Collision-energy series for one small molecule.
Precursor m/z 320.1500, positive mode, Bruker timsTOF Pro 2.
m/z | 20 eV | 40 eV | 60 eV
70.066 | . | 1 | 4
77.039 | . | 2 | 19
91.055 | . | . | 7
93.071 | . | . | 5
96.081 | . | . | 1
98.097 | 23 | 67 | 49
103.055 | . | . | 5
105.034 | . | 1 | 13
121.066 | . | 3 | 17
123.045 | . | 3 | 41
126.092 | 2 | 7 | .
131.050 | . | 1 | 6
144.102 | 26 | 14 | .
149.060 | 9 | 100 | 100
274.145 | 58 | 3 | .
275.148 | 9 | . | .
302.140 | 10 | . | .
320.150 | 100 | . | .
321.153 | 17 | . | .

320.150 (C17H22NO5+) dominates at low energy and 149.060 (C9H9O2+) at high energy.
Question: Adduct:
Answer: [M+H]+
Question: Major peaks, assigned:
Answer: 274.145 C16H20NO3+; 149.060 C9H9O2+; 144.102 C7H14NO2+; 123.045 C7H7O2+; 121.066 C8H9O+; 105.034 C7H5O+; 98.097 C6H12N+; 77.039 C6H5+
Question: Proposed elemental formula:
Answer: C17H21NO5
Question: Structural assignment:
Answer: CC1(C(=O)O)CCCN(C(=O)Cc2ccc3c(c2)OCCO3)C1
